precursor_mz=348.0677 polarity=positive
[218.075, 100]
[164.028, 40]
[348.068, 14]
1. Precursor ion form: [M+H]+
2. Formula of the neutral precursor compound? C15H14ClN5OS
3. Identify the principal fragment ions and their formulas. 218.075 C11H12N3S+; 164.028 C7H6N3S+
4. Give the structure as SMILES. Clc1cnc(OC2CCN(c3nc4cnccc4s3)CC2)nc1
5. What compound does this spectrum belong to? 5-chloro-2-[(1-{[1,3]thiazolo[4,5-c]pyridin-2-yl}piperidin-4-yl)oxy]pyrimidine
6. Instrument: Orbitrap ID-X
7. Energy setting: 45% (normalized)
